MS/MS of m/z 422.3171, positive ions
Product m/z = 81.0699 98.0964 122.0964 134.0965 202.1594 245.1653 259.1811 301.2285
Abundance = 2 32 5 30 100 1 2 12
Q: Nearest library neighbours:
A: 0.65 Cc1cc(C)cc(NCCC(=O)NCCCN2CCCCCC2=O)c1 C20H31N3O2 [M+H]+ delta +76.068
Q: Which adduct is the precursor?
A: [M+H]+
Q: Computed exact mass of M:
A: 421.3093
Q: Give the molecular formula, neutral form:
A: C27H39N3O
Q: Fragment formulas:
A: 301.2285 C19H29N2O+; 202.1594 C14H20N+; 134.0965 C9H12N+; 122.0964 C8H12N+; 98.0964 C6H12N+
Q: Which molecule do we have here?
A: Nevanimibe
Q: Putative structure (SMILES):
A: CC(C)c1cccc(C(C)C)c1NC(=O)NCC1(c2ccc(N(C)C)cc2)CCCC1
Q: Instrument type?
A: Orbitrap ID-X
Q: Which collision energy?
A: NCE 30
